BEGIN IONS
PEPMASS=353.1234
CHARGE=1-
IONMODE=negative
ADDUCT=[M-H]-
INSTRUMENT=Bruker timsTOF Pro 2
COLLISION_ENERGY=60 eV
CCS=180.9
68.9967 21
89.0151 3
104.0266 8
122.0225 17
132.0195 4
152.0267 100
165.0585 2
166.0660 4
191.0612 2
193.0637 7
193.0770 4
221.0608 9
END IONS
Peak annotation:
152.0267 C6H3FN3O-; 68.9967 CF3-
Annotation, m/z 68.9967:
CF3-
Formula:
C16H17F3N4O2
How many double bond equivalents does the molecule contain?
9
Does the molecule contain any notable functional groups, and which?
amide; benzene ring; pyrazole; trifluoromethyl
Annotation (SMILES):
CCNC(=O)c1ccc(C)c(NC(=O)c2ccnn2CC(F)(F)F)c1
